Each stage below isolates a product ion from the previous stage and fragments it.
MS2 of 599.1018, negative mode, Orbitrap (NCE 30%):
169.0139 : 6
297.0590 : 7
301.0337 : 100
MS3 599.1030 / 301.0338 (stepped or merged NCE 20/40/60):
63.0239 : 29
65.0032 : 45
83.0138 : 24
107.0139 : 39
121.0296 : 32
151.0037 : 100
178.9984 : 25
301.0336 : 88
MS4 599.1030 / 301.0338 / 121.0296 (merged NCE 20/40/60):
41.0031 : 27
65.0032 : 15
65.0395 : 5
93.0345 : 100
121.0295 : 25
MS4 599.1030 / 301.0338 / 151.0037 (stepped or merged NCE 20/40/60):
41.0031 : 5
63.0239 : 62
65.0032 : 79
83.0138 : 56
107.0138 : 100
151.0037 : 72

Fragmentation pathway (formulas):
C28H23O15-, minus C13H14O8 gives C15H9O7-, minus C8H4O5 gives C7H5O2-
C28H23O15-, minus C13H14O8 gives C15H9O7-, minus C8H6O3 gives C7H3O4-
{"adduct": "[M-H]-", "formula": "C28H24O15", "class": "Phenylpropanoids and polyketides > Flavonoids > Flavonoid glycosides", "smiles": "CC1OC(Oc2c(-c3ccc(O)c(O)c3)oc3cc(O)cc(O)c3c2=O)C(O)C(OC(=O)c2cc(O)c(O)c(O)c2)C1O", "name": "3''-Galloylquercitrin"}
